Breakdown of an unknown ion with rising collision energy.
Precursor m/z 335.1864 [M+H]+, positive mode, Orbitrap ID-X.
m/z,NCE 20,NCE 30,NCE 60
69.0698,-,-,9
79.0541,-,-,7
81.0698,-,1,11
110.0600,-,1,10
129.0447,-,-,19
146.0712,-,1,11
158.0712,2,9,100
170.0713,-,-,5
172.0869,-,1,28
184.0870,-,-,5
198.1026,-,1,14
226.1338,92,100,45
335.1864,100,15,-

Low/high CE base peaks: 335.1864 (C20H23N4O+) / 158.0712 (C9H8N3+).
1. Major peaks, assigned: 226.1338 C14H16N3+, 198.1026 C12H12N3+, 172.0869 C10H10N3+, 158.0712 C9H8N3+, 146.0712 C8H8N3+, 129.0447 C8H5N2+, 81.0698 C6H9+
2. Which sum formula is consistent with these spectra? C20H22N4O
3. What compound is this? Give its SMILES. Cc1cccnc1OCC1CCN(c2ncnc3ccccc23)CC1
